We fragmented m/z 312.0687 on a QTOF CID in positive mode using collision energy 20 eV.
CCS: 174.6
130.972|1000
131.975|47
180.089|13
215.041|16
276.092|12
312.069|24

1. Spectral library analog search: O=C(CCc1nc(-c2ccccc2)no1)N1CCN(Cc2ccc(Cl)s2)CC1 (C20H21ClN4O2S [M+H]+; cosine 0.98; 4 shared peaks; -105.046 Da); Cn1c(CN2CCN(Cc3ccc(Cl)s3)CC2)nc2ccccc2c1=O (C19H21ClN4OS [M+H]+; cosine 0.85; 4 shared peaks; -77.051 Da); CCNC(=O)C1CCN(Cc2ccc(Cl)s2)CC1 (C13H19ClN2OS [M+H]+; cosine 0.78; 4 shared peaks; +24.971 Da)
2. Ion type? [M+H]+
3. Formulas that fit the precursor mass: C12H14ClN5OS (+2.1 ppm), C7H9ClF3N9 (-2.3 ppm), C11H14N5O2PS (+2.7 ppm); 58 CHNOPSFCl formulas within 10 ppm
4. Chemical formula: C12H14ClN5OS
5. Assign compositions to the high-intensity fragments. 130.972 C5H4ClS+
6. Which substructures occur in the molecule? amide; tertiary amine; piperazine; thiophene; aryl chloride
7. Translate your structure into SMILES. O=C(c1c[nH]nn1)N1CCN(Cc2ccc(Cl)s2)CC1
